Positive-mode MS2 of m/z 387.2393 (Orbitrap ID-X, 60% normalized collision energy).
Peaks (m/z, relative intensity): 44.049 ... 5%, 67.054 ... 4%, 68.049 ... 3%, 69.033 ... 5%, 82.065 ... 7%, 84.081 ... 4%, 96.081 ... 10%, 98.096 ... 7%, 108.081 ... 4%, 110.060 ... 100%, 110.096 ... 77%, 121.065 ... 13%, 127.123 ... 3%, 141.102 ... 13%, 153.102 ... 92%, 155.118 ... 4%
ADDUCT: [M+H]+
NEUTRAL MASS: 386.2318
PRECURSOR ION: C21H31N4O3+
FRAGMENTS: 153.102 C8H13N2O+; 141.102 C7H13N2O+; 121.065 C8H9O+; 110.096 C7H12N+; 110.060 C6H8NO+
DIAGNOSTIC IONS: 84.081 = tetrahydropyridinium (piperidine type)
FORMULA: C21H30N4O3
RDBE: 9
GROUPS: alcohol, tertiary amine, urea, benzene ring, piperidine
SMILES: Cc1nc(CN2CCC(CNC(=O)NCc3cccc(CO)c3)CC2)oc1C
